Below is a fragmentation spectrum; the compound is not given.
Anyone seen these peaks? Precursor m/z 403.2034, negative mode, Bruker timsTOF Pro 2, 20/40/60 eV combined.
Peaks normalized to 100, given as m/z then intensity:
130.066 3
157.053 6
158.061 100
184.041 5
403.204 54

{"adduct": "[M-H]-", "formula": "C25H28N2O3", "rdbe": "13", "groups": "amide, alcohol, benzene ring, pyridine", "smiles": "O=C(Cc1cc2ccccc2[nH]c1=O)NC(c1ccccc1)C1(CO)CCCCC1"}
